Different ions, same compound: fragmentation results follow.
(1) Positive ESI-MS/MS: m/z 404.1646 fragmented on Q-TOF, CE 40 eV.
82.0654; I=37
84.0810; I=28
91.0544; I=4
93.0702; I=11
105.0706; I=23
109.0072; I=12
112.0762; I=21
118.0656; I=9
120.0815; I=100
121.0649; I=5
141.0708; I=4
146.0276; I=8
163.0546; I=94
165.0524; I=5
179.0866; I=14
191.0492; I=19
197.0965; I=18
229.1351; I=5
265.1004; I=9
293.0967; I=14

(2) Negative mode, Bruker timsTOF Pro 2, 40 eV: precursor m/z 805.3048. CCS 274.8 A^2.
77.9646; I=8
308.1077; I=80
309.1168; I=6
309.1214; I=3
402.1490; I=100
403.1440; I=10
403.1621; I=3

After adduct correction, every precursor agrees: 403.1573 from 404.1646 as [M+H]+; 403.1560 from 805.3048 as [2M-H]-.
Q: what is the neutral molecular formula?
C20H25N3O4S
Label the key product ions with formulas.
from the [2M-H]- precursor, 402.1490 C20H24N3O4S-, 308.1077 C14H18N3O3S-, 77.9646 NO2S-
Structure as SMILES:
NS(=O)(=O)N1CCC(C(=O)NCc2ccccc2COc2ccccc2)CC1
